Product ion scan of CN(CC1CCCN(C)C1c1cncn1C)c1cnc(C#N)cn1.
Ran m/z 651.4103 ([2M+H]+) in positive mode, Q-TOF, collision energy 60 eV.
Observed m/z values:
m/z  intensité [%]  attribution
83.0602  100  C4H7N2+
95.0609  9  C5H7N2+
110.0968  74  C7H12N+
135.0927  7  C8H11N2+
147.0674  34  C7H7N4+
192.1509  23  C11H18N3+
326.2089  13  C17H24N7+
CCS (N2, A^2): 246.1
